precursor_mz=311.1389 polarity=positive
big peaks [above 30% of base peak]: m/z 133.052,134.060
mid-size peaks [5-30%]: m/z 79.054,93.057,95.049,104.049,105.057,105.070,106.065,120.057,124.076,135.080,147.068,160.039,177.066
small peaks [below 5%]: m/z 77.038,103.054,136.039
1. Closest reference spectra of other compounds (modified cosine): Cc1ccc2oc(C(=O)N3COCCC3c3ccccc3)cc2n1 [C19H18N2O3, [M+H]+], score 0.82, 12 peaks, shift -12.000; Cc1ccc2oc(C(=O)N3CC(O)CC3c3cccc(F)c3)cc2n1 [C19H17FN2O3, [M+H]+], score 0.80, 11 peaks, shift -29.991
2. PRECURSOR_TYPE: [M+H]+
3. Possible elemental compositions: C18H18N2O3 (-0.4 ppm), C6H18F4N8S (+1.6 ppm), C12H19N6O2P (+2.9 ppm), C11H24ClN4O2P (-3.0 ppm); 20 CHNOPSFCl formulas within 5 ppm
4. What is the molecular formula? C18H18N2O3
5. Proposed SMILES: c1cc(C)nc2cc(C(=O)NCCc3ccc(OC)cc3)oc12
6. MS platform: Orbitrap ID-X
7. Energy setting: NCE 60
